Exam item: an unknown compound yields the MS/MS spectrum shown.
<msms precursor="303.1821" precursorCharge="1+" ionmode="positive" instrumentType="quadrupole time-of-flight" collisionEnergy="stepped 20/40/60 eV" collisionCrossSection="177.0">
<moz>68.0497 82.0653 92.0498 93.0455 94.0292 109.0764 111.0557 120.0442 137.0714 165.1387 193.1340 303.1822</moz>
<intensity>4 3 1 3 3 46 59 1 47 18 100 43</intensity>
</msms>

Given [M+H]+, one obtains M = 303.1821 - 1.0073 = 302.1748 Da.
With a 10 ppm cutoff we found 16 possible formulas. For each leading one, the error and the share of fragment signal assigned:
C16H22N4O2 +1.8 ppm, 100%
C13H23FN4O3 -2.0 ppm, 100%
C14H27N2O3P -3.7 ppm, 100%
C9H19FN10O +6.9 ppm, 100%
C13H26N4O2S -9.3 ppm, 100%
Result: C16H22N4O2 (+1.8 ppm, RDBE 8). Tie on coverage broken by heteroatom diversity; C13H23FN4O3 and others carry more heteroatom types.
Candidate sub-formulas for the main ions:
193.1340 C11H17N2O+, loss of C5H6N2O
165.1387 C10H17N2+, loss of C6H6N2O2
137.0714 C7H9N2O+, loss of C9H14N2O
111.0557 C5H7N2O+, loss of C11H16N2O
109.0764 C6H9N2+, loss of C10H14N2O2
93.0455 C5H5N2+, loss of C11H18N2O2
68.0497 C4H6N+, loss of C12H17N3O2
Rough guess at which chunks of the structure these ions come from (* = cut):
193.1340 *C(=O)Cc1c(C)nn(CC(C)C)c1C
165.1387 *Cc1c(C)nn(CC(C)C)c1C
137.0714 *C(=O)Cc1c(C)nn(*)c1C
111.0557 *Nc1ncccc1O
This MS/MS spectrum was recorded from Cc1nn(CC(C)C)c(C)c1CC(=O)Nc1ncccc1O, which has the formula C16H22N4O2.
